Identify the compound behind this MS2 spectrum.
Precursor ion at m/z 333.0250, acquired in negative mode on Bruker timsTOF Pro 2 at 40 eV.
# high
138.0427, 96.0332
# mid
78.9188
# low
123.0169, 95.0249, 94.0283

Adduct [M-H]- -> M = 333.0250 + 1.0073 = 334.0323 Da
Allowing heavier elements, C15H15BrN2O2 fits at +1.8 ppm (RDBE 9).
Explained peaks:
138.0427 C6H6N2O2-, loss of C9H8Br
96.0332 C4H4N2O-, loss of C11H10BrO
94.0283 C5H4NO-, loss of C10H10BrNO
78.9188 Br-, loss of C15H14N2O2; bromide
Substructures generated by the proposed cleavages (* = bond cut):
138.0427 *NC(=O)Cc1cc(C)on1
94.0283 *Cc1cc(C)on1
The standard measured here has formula C15H15BrN2O2 and structure Cc1cc(CC(=O)NC2CCc3cc(Br)ccc32)no1.
